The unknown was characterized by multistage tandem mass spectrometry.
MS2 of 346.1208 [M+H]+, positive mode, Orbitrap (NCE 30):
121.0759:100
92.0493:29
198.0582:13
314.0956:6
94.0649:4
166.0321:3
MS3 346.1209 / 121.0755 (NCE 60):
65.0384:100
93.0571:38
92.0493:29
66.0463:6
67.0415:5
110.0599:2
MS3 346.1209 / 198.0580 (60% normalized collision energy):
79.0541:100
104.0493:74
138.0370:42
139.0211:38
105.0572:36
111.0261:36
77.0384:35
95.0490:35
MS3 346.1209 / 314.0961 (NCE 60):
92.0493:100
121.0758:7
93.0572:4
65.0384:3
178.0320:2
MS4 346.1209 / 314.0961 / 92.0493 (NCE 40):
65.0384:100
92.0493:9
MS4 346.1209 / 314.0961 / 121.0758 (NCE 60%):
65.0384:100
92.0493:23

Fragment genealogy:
C17H20N3O3S+, minus C10H11NO3S gives C7H9N2+
C17H20N3O3S+, minus C8H8N2O gives C9H12NO2S+
C17H20N3O3S+, minus CH4O gives C16H16N3O2S+, minus C10H10N2O2S gives C6H6N+
C17H20N3O3S+, minus CH4O gives C16H16N3O2S+, minus C9H7NO2S gives C7H9N2+
- So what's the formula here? C17H19N3O3S
- SMILES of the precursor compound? COC(=O)c1c(NC(=O)CNCc2cccnc2)sc2c1CCC2
